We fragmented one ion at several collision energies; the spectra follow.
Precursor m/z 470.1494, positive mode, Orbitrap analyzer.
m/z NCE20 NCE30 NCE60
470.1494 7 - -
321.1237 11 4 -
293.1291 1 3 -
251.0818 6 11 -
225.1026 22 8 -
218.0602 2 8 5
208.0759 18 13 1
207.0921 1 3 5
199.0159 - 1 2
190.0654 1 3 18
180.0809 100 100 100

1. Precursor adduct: [M+H]+
2. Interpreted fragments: 321.1237 C19H17N2O3+; 251.0818 C15H11N2O2+; 225.1026 C14H13N2O+; 208.0759 C14H10NO+; 190.0654 C14H8N+; 180.0809 C13H10N+
3. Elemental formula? C22H20F5N3O3
4. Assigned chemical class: Dibenzazepines
5. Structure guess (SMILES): CC(C)(C(=O)NCC(F)(F)C(F)(F)F)C(=O)NC1C(=O)Nc2ccccc2-c2ccccc21
